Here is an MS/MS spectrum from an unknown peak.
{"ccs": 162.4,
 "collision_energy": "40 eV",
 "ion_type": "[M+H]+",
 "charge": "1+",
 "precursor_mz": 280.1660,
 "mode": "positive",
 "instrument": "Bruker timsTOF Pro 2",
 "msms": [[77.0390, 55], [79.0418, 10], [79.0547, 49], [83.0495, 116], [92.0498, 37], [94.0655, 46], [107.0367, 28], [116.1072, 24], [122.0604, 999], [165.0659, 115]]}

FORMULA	C14H21N3O3
SMILES	COc1cccc(CNC(=O)N(C)CC2CCOC2)n1
